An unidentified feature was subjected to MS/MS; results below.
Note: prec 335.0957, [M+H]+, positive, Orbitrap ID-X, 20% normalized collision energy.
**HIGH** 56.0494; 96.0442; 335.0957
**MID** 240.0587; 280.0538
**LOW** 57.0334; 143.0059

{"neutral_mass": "334.0884", "formula": "C17H16ClFN2O2", "rdbe": "10", "groups": "amide; benzene ring; pyridine; aryl fluoride; aryl chloride", "smiles": "O=C(CCc1ccc(F)c(Cl)c1)N1CC(Oc2ccncc2)C1"}
